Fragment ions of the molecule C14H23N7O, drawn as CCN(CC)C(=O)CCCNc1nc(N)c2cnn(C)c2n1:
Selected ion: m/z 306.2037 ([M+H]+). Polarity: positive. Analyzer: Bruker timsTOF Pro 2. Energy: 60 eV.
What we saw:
72.045 [480] "C3H6NO+"
86.061 [165] "C4H8NO+"
100.076 [785] "C5H10NO+"
121.052 [134]
123.067 [146]
142.124 [999] "C8H16NO+"
148.063 [685] "C6H6N5+"
164.081 [171]
165.089 [249] "C6H9N6+"
177.090 [254] "C7H9N6+"
189.090 [144] "C8H9N6+"
198.079 [139] "C10H8N5+"
